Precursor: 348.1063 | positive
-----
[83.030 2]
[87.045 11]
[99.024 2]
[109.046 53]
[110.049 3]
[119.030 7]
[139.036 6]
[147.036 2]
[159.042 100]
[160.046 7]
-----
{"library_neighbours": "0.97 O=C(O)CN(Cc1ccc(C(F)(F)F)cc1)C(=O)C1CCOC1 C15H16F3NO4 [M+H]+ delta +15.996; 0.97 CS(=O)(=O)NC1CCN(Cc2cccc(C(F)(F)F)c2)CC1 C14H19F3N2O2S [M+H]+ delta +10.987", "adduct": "[M+H]+", "neutral_mass": "347.0981", "candidate_formulas": "C10H14FN7O6 (+0.2 ppm), C16H20F3NS2 (+0.3 ppm), C15H16F3NO5 (+2.8 ppm); 84 CHNOPSFCl formulas within 10 ppm", "formula": "C15H16F3NO5", "groups": "carboxylic acid, amide, benzene ring, trifluoromethyl", "smiles": "O=C(O)CN(Cc1ccc(C(F)(F)F)cc1)C(=O)C1COCCO1", "instrument": "Bruker timsTOF Pro 2", "collision_energy": "60 eV", "ccs": "174.6"}
